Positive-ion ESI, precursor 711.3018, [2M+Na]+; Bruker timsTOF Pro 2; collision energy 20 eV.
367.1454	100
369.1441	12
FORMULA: C19H24N2O2S
